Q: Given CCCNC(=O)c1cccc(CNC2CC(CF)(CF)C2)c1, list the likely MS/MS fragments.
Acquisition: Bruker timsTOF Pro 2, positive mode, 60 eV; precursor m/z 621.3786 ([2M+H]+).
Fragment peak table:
Tall, >30%: [119.0496 [C8H7O+]]
Medium, 5-30%: [91.0550]
